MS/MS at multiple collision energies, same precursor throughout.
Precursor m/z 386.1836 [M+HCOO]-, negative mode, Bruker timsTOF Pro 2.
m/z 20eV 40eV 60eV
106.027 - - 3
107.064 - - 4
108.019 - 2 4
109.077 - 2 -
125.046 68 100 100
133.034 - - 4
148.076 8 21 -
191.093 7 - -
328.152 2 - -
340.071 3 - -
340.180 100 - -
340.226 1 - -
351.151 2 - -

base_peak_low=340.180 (C18H22N5O2-); base_peak_high=125.046 (C4H5N4O-)
Question: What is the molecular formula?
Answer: C18H23N5O2
Question: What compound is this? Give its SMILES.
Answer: Cc1cccc(C)c1C(=O)N1CCC(n2cnc(C(N)=O)c2N)CC1
Question: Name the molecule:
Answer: 5-amino-1-[1-(2,6-dimethylbenzoyl)piperidin-4-yl]-1H-imidazole-4-carboxamide
